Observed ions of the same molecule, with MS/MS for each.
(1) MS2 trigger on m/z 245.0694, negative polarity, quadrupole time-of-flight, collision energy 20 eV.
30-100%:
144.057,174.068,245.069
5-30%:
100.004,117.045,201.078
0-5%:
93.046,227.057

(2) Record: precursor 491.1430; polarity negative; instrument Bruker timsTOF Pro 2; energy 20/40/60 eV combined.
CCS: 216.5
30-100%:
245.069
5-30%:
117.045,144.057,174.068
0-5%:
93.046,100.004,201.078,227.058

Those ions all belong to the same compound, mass 246.0767 from 245.0694 as [M-H]-; 246.0751 from 491.1430 as [2M-H]-.
1. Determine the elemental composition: C11H10N4O3
2. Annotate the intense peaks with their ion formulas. from the [2M-H]- precursor, 245.069 C11H9N4O3-; 201.078 C10H9N4O-; 174.068 C9H8N3O-; 144.057 C8H6N3-
3. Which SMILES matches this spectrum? c1(-n2cc(C(=O)NCC(=O)O)cn2)cccnc1
